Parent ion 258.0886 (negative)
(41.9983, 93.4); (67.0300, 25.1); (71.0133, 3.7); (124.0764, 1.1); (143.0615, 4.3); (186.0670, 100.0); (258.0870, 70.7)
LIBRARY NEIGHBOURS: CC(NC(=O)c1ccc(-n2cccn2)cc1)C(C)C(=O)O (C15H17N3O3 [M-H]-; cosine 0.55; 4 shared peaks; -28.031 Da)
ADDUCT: [M-H]-
NEUTRAL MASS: 259.0957
FORMULA: C13H13N3O3
FRAGMENTS: 186.0670 C10H8N3O-, 143.0615 C9H7N2-, 71.0133 C3H3O2-, 67.0300 C3H3N2-, 41.9983 CNO-
DIAGNOSTIC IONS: 41.9983 = cyanate
RDBE: 9
SMILES: O=C(O)CCNC(=O)c1cccc(-n2ccnc2)c1
INSTRUMENT: Orbitrap ID-X, MSn scans merged into one pseudo-MS2
COLLISION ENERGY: stepped or merged NCE 20/30/40/45/60
